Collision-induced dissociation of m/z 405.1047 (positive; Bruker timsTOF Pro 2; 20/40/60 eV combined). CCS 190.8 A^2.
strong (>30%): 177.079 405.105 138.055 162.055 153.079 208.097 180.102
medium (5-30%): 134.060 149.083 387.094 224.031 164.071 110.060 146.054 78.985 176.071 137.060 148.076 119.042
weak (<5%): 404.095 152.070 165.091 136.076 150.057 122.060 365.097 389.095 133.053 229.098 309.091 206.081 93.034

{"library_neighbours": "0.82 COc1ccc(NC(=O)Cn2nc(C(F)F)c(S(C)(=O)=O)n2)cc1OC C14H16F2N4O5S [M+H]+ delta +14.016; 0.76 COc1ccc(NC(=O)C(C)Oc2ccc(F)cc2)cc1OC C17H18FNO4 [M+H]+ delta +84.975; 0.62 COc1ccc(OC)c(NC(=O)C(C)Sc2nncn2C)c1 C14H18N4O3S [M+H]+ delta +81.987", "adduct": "[M+H]+", "neutral_mass": "404.0966", "formula": "C15H18F2N4O5S", "precursor_ion": "C15H19F2N4O5S+", "neutral_losses": "H2O (water) to 387.094", "smiles": "O=C(Nc1ccc(OC)c(OC)c1)C(C)n1nc(C(F)F)c(S(C)(=O)=O)n1", "name": "2-[4-(difluoromethyl)-5-methanesulfonyl-2H-1,2,3-triazol-2-yl]-N-(3,4-dimethoxyphenyl)propanamide"}
